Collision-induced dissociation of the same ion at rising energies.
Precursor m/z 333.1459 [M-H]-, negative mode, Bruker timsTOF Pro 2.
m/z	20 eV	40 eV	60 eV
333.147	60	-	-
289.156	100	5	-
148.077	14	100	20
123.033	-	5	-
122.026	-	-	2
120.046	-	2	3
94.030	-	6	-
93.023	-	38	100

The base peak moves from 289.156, C16H21N2O3-, at the lowest energy to 93.023, C5H3NO-, at the highest.
{"fragments": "289.156 C16H21N2O3-; 148.077 C9H10NO-; 93.023 C5H3NO-", "formula": "C17H22N2O5", "smiles": "O=C(NC(C(=O)O)C1CCCOC1)c1ccnc(OC2CCC2)c1"}
